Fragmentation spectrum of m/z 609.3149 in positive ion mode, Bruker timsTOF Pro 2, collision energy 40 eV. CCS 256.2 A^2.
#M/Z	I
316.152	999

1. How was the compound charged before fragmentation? [2M+Na]+
2. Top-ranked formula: C16H23NO4
3. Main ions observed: 316.152 C16H23NNaO4+
4. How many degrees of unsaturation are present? 6
